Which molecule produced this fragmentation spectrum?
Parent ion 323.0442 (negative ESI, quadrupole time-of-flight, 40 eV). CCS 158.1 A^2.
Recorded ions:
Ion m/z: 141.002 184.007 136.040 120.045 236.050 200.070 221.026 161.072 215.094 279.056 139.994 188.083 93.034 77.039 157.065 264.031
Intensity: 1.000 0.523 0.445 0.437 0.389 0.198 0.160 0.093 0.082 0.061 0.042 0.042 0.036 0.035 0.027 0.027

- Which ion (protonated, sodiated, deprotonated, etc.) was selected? [M-H]-
- what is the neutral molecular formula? C12H12N4O5S
- Give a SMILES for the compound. S(=O)(=O)(Nc1cnn(C)c1C(=O)O)c1ccc(C(N)=O)cc1
